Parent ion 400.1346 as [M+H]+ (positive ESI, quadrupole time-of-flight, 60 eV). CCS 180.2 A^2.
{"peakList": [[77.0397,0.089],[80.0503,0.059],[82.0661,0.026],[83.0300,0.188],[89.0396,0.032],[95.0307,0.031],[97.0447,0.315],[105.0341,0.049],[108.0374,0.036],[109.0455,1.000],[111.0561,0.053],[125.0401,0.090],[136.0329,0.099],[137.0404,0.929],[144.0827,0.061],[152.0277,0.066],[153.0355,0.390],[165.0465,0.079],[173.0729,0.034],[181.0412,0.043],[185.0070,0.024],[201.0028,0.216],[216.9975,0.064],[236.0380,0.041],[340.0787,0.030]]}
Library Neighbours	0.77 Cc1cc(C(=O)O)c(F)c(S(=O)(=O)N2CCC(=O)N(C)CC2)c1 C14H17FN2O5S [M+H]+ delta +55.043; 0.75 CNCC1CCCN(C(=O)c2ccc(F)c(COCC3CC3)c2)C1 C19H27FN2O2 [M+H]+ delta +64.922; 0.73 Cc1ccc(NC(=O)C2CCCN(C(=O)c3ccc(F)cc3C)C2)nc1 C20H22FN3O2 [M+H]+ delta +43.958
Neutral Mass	399.1264
Candidate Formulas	C17H22FN3O5S (+2.3 ppm), C11H20F6N5O2P (+3.6 ppm), C15H19F2N7O2S (-4.0 ppm), C19H20F3NO5 (-5.1 ppm), C16H30ClNO4S2 (-7.9 ppm); 146 CHNOPSFCl formulas within 10 ppm
Formula	C17H22FN3O5S
Fragments	153.0355 C8H6FO2+, 137.0404 C8H6FO+, 109.0455 C7H6F+
Groups	carboxylic acid; sulfonamide; urea; benzene ring; piperidine; aryl fluoride
Smiles	Cc1cc(C(=O)O)c(F)c(S(=O)(=O)N2CCC3C(C2)NC(=O)N3C(C)C)c1
